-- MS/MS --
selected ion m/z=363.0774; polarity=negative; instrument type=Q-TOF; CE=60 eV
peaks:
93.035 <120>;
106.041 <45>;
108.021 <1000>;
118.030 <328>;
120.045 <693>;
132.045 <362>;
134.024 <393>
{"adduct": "[M-H]-", "neutral_mass": "364.0841", "candidate_formulas": "C15H16N4O5S (+1.5 ppm), C22H17ClO3 (-5.3 ppm), C13H19ClFN4O3P (-5.6 ppm), C15H17ClN6OS (-7.2 ppm), C10H20ClF2N4O4P (-8.8 ppm); 142 CHNOPSFCl formulas within 10 ppm", "formula": "C15H16N4O5S", "smiles": "CS(=O)(=O)CCn1ccc(NC(=O)Cn2c(=O)oc3ccccc32)n1", "name": "N-[1-(2-methanesulfonylethyl)-1H-pyrazol-3-yl]-2-(2-oxo-2,3-dihydro-1,3-benzoxazol-3-yl)acetamide"}
